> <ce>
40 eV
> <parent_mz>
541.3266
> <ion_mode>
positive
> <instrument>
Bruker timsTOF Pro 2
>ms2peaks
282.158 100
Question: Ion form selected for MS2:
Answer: [2M+Na]+
Question: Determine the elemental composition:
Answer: C15H21N3O
